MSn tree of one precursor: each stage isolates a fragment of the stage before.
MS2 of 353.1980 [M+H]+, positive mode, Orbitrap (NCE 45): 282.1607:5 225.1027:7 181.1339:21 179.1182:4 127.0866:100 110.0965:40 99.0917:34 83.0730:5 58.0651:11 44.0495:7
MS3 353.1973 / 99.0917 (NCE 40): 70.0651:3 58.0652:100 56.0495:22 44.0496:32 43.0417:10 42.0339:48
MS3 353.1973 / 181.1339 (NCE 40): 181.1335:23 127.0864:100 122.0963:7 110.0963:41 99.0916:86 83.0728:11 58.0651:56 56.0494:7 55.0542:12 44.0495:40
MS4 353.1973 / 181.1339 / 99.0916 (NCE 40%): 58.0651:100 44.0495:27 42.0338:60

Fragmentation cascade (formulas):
C20H25N4O2+, minus C15H14N2O2 gives C5H11N2+
C20H25N4O2+, minus C10H8N2O gives C10H17N2O+, minus C5H6O gives C5H11N2+
1. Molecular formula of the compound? C20H24N4O2
2. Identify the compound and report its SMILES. C1CN(C2CCN(C)C2=O)CCC1NC(=O)c1nccc2ccccc12
